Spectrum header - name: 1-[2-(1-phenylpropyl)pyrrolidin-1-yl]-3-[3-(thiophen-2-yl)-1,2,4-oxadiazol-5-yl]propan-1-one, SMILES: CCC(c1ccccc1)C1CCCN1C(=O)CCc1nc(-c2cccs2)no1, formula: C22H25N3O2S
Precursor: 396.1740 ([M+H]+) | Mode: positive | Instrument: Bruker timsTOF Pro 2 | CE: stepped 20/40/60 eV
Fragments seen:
• 91.0545, 1.00
• 272.1654, 0.90
• 396.1748, 0.67
• 117.0704, 0.34
• 131.0862, 0.31
• 105.0702, 0.19
• 179.0281, 0.16
• 100.0397, 0.12
CCS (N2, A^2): 195.8
